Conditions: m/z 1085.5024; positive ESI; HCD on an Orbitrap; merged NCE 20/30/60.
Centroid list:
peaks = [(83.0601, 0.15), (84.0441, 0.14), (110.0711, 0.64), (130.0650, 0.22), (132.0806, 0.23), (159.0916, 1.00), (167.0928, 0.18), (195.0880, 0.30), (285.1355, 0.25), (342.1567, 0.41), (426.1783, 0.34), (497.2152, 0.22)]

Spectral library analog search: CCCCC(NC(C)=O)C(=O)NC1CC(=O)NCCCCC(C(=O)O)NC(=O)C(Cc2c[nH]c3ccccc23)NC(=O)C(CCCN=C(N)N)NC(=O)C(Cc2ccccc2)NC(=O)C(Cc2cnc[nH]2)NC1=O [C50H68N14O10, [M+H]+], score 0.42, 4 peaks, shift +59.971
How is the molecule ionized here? [M+H]+
What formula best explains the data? C51H68N14O11S
Fragmentation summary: 159.0916 C10H11N2+, 132.0806 C9H10N+, 130.0650 C9H8N+, 110.0711 C5H8N3+, 84.0441 C4H6NO+, 83.0601 C4H7N2+
Which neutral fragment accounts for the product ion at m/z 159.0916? C41H58N12O11S
Anything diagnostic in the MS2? 159.0916 = tryptophan immonium, 130.0650 = indolylmethyl (quinolinium), 110.0711 = histidine immonium
Write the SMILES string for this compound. c1[nH]c2ccccc2c1CC(NC(=O)C(CCC(N)=O)NC(=O)C1CCC(=O)N1)C(=O)NC(C)C(=O)NC(C(=O)NCC(=O)NC(Cc1cnc[nH]1)C(=O)NC(Cc1ccccc1)C(=O)NC(CCSC)C(N)=O)C(C)C
Name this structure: litorin
Known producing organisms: Litoria aurea
